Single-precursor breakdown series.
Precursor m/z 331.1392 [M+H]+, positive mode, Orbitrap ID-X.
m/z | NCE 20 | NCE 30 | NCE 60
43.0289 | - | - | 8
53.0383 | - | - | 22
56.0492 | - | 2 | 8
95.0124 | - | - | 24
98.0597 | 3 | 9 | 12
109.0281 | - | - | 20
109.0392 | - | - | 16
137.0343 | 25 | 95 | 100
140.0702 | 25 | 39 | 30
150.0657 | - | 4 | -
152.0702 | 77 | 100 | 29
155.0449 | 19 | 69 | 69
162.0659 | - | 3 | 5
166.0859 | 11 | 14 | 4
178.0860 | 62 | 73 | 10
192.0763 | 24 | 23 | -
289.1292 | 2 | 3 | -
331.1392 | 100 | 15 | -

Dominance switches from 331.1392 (C16H19N4O4+) to 137.0343 (C6H5N2O2+) across the collision energy range.
Fragments: 192.0763 C9H10N3O2+; 178.0860 C10H12NO2+; 166.0859 C9H12NO2+; 152.0702 C8H10NO2+; 140.0702 C7H10NO2+; 137.0343 C6H5N2O2+; 109.0392 C5H5N2O+; 109.0281 C6H5O2+
Formula: C16H18N4O4
Smiles: Cc1cc(OC2CN(C(=O)c3ccc(=O)n(C)n3)C2)cc(=O)n1C
